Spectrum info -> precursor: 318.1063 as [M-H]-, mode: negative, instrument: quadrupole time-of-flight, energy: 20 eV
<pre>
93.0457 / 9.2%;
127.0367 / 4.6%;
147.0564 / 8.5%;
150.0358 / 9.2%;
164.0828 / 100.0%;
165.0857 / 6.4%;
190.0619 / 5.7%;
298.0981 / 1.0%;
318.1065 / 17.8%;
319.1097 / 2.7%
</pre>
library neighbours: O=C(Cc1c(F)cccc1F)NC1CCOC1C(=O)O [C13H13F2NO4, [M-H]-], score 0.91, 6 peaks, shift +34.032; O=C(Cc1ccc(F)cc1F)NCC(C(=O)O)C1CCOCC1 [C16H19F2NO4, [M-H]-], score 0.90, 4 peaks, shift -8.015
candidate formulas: C16H15F2N3O2 (+1.1 ppm), C10H21Cl2F2N5 (-2.0 ppm), C19H14FN3O (+4.7 ppm), C10H18ClN7O3 (-7.5 ppm); 50 CHNOPSFCl formulas within 10 ppm
formula: C16H15F2N3O2
fragments: 164.0828 C8H10N3O-; 150.0358 C8H5FNO-; 93.0457 C5H5N2-
smiles: O=C(Cc1cccc(F)c1F)NCCC(=O)Nc1ccncc1
